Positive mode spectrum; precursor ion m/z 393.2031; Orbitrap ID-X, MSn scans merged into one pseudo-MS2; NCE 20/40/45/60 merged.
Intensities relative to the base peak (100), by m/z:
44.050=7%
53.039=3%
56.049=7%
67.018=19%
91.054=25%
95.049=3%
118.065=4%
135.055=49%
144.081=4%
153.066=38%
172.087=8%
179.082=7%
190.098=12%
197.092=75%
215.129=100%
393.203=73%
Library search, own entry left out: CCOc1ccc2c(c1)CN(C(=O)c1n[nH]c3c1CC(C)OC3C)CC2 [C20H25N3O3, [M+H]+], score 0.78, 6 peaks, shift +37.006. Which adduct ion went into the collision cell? [M+H]+. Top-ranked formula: C21H24N6O2. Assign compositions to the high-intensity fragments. 215.129 C12H15N4+, 153.066 C7H9N2O2+, 135.055 C7H7N2O+. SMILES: CC1Cc2c(C(=O)N3CCn4c(Cc5ccccc5)nnc4C3)n[nH]c2C(C)O1.
